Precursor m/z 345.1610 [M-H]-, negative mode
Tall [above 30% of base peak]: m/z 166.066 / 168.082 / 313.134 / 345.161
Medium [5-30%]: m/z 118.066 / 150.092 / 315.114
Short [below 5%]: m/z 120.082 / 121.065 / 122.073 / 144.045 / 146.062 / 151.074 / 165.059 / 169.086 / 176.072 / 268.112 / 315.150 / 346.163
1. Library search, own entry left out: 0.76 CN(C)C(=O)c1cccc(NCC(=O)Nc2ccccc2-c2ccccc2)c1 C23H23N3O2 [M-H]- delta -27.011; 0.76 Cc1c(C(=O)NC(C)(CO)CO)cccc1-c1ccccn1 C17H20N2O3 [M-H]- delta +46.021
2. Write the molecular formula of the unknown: C22H22N2O2
3. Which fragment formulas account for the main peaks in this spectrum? 313.134 C21H17N2O-, 168.082 C12H10N-, 166.066 C12H8N-
4. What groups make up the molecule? amide, methoxy, benzene ring, pyridine
5. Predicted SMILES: COC(C)c1cccc(NC(=O)c2cccc(-c3ccccn3)c2C)c1
6. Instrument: Bruker timsTOF Pro 2
7. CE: 40 eV
8. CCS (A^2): 198.2
